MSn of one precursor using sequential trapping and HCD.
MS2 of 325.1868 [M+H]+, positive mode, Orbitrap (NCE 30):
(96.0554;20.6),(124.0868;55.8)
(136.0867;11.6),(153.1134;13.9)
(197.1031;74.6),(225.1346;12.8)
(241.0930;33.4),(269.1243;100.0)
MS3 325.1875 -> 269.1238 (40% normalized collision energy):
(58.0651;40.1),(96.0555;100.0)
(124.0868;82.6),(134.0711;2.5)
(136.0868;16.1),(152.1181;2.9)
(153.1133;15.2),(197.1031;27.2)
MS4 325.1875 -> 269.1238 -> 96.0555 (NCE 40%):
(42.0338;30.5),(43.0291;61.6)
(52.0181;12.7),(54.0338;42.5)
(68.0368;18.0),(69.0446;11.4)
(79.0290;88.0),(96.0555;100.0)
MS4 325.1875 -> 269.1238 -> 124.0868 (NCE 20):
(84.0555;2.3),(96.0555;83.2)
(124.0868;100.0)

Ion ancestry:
C15H25N4O4+ -(C4H8)-> C11H17N4O4+ -(C7H11NO4)-> C4H6N3+
C15H25N4O4+ -(C4H8)-> C11H17N4O4+ -(C5H7NO4)-> C6H10N3+
formula: C15H24N4O4
smiles: CCOC(=O)n1nc(N)c2c1C(C)(C)N(C(=O)OC(C)(C)C)C2
